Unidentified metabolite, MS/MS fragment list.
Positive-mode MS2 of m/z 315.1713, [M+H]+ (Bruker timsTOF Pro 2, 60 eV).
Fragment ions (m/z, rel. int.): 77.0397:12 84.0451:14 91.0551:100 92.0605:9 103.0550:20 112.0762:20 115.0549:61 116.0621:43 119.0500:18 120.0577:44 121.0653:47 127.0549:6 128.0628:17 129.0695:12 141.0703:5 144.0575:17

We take [M+H]+, so the intact neutral weighs 315.1713 - 1.0073 = 314.1640 Da.
Neutral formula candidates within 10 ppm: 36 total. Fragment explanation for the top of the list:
C18H22N2O3 +3.1 ppm, 95%
C11H19FN8O2 +8.0 ppm, 95%
C13H20F2N6O -8.4 ppm, 97%
Tie-break: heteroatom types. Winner C18H22N2O3 (+3.1 ppm, RDBE 9); runner-up C13H20F2N6O needs more element kinds.
Fragment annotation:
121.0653 C8H9O+, loss of C10H14N2O2
120.0577 C8H8O+, loss of C10H15N2O2
116.0621 C9H8+, loss of C9H15N2O3
115.0549 C9H7+, loss of C9H16N2O3
112.0762 C6H10NO+, loss of C12H13NO2
103.0550 C8H7+, loss of C10H16N2O3
91.0551 C7H7+, loss of C11H16N2O3; benzyl/tropylium
Matched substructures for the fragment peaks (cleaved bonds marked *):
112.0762 *C1CC(=O)N(CC)C1
103.0550 *CCc1ccc(*)cc1
91.0551 *Cc1ccc(*)cc1
The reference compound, C#CCOc1ccc(CCNC(=O)C2CC(=O)N(CC)C2)cc1, has the formula C18H22N2O3.
